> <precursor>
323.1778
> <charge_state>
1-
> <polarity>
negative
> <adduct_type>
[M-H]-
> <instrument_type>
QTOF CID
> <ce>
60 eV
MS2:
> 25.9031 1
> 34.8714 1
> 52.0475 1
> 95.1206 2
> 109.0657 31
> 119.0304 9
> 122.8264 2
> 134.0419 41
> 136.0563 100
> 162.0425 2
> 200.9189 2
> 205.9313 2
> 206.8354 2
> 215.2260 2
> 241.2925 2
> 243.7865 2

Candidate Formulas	C17H25FN2O3 (+0.5 ppm), C14H26F2N2O4 (-3.0 ppm), C12H26ClFN6O (+3.1 ppm), C16H30ClFO3 (-5.2 ppm); 26 CHNOPSFCl formulas within 10 ppm
Formula	C17H25FN2O3
Groups	alcohol, methoxy, urea, benzene ring, aryl fluoride
Smiles	COC(CNC(=O)NC1CCCCC1CO)c1ccc(F)cc1
Name	1-[2-(4-fluorophenyl)-2-methoxyethyl]-3-[2-(hydroxymethyl)cyclohexyl]urea
